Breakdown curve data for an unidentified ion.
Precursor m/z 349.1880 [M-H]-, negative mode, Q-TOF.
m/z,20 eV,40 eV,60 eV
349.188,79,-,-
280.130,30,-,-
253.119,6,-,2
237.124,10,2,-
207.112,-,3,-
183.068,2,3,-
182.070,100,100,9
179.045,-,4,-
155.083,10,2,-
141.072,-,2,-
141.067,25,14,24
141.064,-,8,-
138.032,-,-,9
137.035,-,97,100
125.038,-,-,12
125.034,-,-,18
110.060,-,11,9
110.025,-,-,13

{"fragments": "280.130 C13H18N3O4-, 155.083 C7H11N2O2-, 141.067 C6H9N2O2-, 110.060 C6H8NO-, 110.025 C5H4NO2-", "formula": "C17H26N4O4", "smiles": "CC(C)c1noc(C(NC(=O)CN2CCCC2=O)C2CCOCC2)n1"}
